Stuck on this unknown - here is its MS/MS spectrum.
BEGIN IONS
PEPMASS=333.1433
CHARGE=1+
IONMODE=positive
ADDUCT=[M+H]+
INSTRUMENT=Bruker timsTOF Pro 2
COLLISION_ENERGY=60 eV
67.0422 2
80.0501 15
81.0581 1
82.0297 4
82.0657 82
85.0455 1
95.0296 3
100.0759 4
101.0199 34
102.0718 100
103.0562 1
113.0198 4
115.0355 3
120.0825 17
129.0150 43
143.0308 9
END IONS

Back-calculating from [M+H]+, 333.1433 - 1.0073 yields a neutral mass of 332.1360 Da.
Accurate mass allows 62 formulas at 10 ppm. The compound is C15H19F3N2O3 (+3.8 ppm, 6 rings plus double bonds).
With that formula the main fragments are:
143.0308 C7H5F2O+, loss of C8H15FN2O2
129.0150 C6H3F2O+, loss of C9H17FN2O2
120.0825 C5H11FNO+, loss of C10H9F2NO2
102.0718 C5H9FN+, loss of C10H11F2NO3
101.0199 C5H3F2+, loss of C10H17FN2O3
100.0759 C5H10NO+, loss of C10H10F3NO2
82.0657 C5H8N+, loss of C10H12F3NO3
For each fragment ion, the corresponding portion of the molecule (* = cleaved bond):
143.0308 *COc1ccc(F)cc1F
129.0150 *Oc1ccc(F)cc1F
120.0825 *N1CC(F)CC1CO
102.0718 *CC1CC(F)CN1*
We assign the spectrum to N-[1-(2,4-difluorophenoxy)propan-2-yl]-4-fluoro-2-(hydroxymethyl)pyrrolidine-1-carboxamide, formula C15H19F3N2O3, SMILES CC(COc1ccc(F)cc1F)NC(=O)N1CC(F)CC1CO.
